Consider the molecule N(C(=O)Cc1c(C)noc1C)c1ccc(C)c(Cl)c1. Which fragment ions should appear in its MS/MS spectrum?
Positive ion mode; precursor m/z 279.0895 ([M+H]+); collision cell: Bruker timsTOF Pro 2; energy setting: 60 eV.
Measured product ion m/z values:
strong (>30%): 77.0387 104.0499 89.0388 140.0271 113.0154 125.0159
medium (5-30%): 98.9997
Collision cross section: 169.2
